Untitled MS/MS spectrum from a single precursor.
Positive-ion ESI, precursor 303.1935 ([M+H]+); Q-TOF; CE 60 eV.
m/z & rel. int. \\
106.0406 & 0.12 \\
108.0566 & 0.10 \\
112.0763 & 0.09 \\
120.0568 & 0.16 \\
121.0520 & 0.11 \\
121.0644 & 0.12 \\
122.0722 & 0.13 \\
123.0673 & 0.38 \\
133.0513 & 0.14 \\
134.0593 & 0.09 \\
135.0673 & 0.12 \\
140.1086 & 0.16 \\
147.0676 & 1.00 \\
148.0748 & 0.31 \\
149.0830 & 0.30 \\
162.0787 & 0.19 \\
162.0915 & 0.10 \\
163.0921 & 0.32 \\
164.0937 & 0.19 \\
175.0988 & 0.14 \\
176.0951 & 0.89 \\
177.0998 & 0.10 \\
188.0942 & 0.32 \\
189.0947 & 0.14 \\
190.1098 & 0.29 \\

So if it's [M+H]+, the molecule itself is 303.1935 - 1.0073 = 302.1862 Da.
16 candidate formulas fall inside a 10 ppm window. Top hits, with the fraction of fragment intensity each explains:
C12H23FN6O2 -1.4 ppm, 80%
C15H22N6O +2.4 ppm, 92%
C13H27N4O2P -3.1 ppm, 71%
C14H27ClN4O -3.7 ppm, 60%
C15H22N6O (+2.4 ppm, RDBE 8) gives the best fit to the product ions.
Identify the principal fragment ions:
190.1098 C9H12N5+, loss of C6H11NO
188.0942 C9H10N5+, loss of C6H13NO
176.0951 C8H10N5+, loss of C7H13NO
149.0830 C7H9N4+, loss of C8H14N2O
147.0676 C7H7N4+, loss of C8H16N2O
Answer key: 4-{1,6-dimethyl-1H-pyrazolo[3,4-d]pyrimidin-4-yl}-1,3-diethylpiperazin-2-one (C15H22N6O); SMILES CCC1C(=O)N(CC)CCN1c1nc(C)nc2c1cnn2C
